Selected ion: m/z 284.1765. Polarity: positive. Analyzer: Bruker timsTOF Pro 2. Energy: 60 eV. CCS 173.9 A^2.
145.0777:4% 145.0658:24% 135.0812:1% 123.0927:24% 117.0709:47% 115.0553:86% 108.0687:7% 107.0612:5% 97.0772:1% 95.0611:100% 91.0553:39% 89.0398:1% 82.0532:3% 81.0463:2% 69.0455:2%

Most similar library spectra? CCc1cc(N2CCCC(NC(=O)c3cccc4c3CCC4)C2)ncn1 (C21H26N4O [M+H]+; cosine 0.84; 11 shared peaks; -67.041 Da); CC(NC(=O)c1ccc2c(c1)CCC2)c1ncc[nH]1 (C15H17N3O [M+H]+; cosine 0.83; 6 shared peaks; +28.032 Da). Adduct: [M+H]+. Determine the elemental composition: C17H21N3O. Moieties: amide, benzene ring, imidazole. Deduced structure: CCn1ccnc1C(C)NC(=O)c1ccc2c(c1)CCC2.
